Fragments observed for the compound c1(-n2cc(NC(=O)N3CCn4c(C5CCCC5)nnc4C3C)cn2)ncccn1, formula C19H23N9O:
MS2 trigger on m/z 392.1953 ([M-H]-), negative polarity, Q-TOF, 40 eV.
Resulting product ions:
205.146   100 (C11H17N4-) / 203.130   2 (C11H15N4-) / 163.112   29 / 162.104   32 (C9H12N3-) / 160.063   11 (C7H6N5-)
